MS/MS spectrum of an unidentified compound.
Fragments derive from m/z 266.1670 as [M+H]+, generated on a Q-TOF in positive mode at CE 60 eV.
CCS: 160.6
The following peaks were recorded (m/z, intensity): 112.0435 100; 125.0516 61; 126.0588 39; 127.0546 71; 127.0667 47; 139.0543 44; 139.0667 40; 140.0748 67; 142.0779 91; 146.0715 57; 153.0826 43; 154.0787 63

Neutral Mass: 265.1590
Precursor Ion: C14H21FN3O+
Fragments: 154.0787 C7H9FN3+; 146.0715 C8H8N3+; 142.0779 C6H9FN3+; 125.0516 C6H6FN2+; 112.0435 C5H5FN2+
Formula: C14H20FN3O
Rdbe: 6
Groups: aniline nitrogen; pyrimidine; aryl fluoride
Smiles: C1CC1N(CC1CCOC1)c1ncnc(CC)c1F
